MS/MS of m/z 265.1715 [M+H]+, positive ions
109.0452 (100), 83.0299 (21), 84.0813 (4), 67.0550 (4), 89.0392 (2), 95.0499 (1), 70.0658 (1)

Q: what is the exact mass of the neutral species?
264.1638
Formulas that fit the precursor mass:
C15H21FN2O (+1.6 ppm), C12H22F2N2O2 (-2.7 ppm), C14H26ClFO (-5.3 ppm), C15H24N2S (-6.8 ppm), C10H24N4O2S (+8.4 ppm); 9 CHNOPSFCl formulas within 10 ppm
Which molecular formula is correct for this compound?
C15H21FN2O
Fragment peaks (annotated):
109.0452 C7H6F+, 84.0813 C5H10N+, 67.0550 C5H7+
Structure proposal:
CCN(Cc1cccc(F)c1)C(=O)C1CCCC1N
Instrument:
Bruker timsTOF Pro 2
Energy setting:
60 eV
CCS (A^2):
164.9
